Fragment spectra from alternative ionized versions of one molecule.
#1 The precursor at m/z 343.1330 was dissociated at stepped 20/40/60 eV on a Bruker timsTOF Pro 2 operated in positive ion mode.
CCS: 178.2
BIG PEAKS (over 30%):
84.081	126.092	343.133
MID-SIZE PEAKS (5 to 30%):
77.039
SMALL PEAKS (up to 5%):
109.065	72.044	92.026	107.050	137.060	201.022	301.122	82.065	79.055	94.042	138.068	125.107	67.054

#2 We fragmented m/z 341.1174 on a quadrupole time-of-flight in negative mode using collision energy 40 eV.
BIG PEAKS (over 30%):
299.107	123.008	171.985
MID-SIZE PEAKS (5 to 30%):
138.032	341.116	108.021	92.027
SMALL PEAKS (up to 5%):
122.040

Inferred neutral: 342.1257 from 343.1330 as [M+H]+, 342.1247 from 341.1174 as [M-H]-
- what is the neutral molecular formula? C15H22N2O5S
- For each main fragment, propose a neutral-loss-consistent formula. from the [M-H]- precursor, 299.107 C13H19N2O4S-; 92.027 C6H4O-
- Propose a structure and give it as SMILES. COc1ccc(OC)c(S(=O)(=O)NC2CCN(C(C)=O)CC2)c1
